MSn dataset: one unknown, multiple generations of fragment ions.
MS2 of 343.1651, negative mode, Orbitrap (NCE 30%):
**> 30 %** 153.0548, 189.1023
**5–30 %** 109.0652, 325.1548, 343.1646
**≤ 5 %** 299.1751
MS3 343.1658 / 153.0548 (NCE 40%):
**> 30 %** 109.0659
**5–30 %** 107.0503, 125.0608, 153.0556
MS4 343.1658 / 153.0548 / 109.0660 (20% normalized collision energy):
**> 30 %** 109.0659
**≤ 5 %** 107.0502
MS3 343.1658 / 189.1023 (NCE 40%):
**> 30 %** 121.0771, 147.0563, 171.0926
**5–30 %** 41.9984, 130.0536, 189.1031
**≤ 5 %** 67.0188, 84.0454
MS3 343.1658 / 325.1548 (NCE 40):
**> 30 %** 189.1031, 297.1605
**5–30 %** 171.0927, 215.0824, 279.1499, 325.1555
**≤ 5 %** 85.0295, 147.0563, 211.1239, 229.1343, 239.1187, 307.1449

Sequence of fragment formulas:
C19H23N2O4-, minus C11H14N2O gives C8H9O3-, minus CO2 gives C7H9O-
C19H23N2O4-, minus C8H10O3 gives C11H13N2O-
C19H23N2O4-, minus H2O gives C19H21N2O3-
1. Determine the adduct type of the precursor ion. [M-H]-
2. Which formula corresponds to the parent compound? C19H24N2O4
3. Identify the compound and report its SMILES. Cc1c(NC(=O)C2CC2)cccc1NC(=O)C1CCCCC1C(=O)O
